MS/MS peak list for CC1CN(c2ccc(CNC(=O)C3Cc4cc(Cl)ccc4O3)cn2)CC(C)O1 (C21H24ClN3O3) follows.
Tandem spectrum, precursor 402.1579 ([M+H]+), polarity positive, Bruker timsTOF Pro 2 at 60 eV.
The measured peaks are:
Strong (above 30% of base peak): 107.061 [C6H7N2+] / 120.081 [C8H10N+] / 125.016 [C7H6Cl+] / 132.068 [C8H8N2+] / 133.076 [C8H9N2+] / 147.092 [C9H11N2+] / 148.098 / 190.098 [C10H12N3O+]
Medium (5-30%): 119.061 [C7H7N2+] / 134.079 / 146.081 / 174.104
